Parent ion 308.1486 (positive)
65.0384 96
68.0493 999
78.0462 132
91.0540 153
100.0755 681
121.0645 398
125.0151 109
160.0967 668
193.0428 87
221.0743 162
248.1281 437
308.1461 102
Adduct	[M+H]+
Formula	C16H21NO5
Fragments	160.0967 C7H14NO3+; 100.0755 C5H10NO+; 68.0493 C4H6N+
Diagnostic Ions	91.0540 = benzyl/tropylium
Smiles	COc1cccc(CC(=O)N2CC(OC)CC2C(=O)OC)c1
Instrument	Orbitrap ID-X, MSn scans merged into one pseudo-MS2
Collision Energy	stepped or merged NCE 20/30/40/60
